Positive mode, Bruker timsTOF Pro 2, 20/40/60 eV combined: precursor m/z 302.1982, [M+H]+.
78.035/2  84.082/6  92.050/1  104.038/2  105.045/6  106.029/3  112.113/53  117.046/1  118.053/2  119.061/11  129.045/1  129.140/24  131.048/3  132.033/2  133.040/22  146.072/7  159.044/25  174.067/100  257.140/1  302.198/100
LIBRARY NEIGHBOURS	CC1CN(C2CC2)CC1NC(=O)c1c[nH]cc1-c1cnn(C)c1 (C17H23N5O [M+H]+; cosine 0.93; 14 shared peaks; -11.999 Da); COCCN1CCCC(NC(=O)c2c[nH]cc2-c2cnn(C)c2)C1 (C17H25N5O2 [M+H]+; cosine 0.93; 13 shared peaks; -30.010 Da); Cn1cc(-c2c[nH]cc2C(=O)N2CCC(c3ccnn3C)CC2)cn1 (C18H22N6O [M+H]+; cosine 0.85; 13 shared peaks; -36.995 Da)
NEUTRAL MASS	301.1903
FORMULA	C16H23N5O
DIAGNOSTIC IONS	84.082 = tetrahydropyridinium (piperidine type)
GROUPS	amide; tertiary amine; piperidine; pyrazole
SMILES	O=C(NC1CCCN(CC)C1)c1c[nH]cc1-c1cnn(C)c1
